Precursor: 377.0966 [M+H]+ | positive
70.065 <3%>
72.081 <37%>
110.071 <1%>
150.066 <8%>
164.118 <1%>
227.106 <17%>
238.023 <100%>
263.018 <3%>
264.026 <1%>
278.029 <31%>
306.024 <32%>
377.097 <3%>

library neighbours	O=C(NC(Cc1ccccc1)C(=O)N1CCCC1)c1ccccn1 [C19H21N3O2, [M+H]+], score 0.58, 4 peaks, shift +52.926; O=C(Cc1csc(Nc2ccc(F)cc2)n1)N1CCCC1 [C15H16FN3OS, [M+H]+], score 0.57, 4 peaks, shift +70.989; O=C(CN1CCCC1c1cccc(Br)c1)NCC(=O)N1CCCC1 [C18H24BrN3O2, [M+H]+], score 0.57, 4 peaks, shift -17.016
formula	C17H21BrN4O
smiles	c1(NC(=O)C(c2ccc(Br)cc2)N2CCCC2)cnn(CC)c1
instrument	Orbitrap ID-X
collision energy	NCE 30
